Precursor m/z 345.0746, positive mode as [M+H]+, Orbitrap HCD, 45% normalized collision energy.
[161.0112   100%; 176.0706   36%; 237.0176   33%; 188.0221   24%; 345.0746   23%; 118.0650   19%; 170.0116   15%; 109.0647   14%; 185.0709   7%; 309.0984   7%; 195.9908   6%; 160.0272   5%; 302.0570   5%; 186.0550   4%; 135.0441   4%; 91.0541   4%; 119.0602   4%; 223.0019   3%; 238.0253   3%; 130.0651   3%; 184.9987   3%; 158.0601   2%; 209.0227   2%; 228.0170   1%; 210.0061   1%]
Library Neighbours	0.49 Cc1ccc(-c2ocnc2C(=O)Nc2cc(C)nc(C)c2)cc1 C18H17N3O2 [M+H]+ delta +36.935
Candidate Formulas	C16H13ClN4O3 (-0.9 ppm), C13H17Cl2F3N2O (+0.9 ppm), C15H21O3PS2 (+1.0 ppm), C14H9FN6O4 (+1.1 ppm), C11H13ClF4N4O2 (+2.9 ppm); 57 CHNOPSFCl formulas within 5 ppm
Formula	C16H13ClN4O3
Smiles	COc1cnn(-c2cc(Oc3ccc(C)cc3)ncn2)c(=O)c1Cl
